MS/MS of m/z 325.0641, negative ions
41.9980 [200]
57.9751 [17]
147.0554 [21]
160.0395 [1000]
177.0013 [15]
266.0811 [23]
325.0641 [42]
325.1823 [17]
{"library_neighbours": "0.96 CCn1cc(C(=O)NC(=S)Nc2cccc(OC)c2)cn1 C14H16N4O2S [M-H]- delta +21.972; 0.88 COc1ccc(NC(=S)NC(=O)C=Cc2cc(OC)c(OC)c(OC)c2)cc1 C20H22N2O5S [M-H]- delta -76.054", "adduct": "[M-H]-", "formula": "C17H14N2O3S", "fragments": "160.0395 C9H6NO2-; 41.9980 CNO-", "diagnostic_ions": "41.9980 = cyanate", "smiles": "COc1cccc(NC(=S)NC(=O)c2cc3ccccc3o2)c1", "instrument": "Orbitrap ID-X", "collision_energy": "NCE 15"}
